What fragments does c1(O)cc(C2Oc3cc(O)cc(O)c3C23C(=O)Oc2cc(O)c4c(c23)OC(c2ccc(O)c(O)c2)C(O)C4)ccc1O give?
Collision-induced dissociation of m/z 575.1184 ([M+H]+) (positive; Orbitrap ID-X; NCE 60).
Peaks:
283.061 : 1.00
265.050 : 0.93
123.044 : 0.70
258.052 : 0.65
237.055 : 0.42
257.045 : 0.35
137.023 : 0.22
229.050 : 0.20
147.044 : 0.17
271.061 : 0.16
299.055 : 0.15
213.055 : 0.14
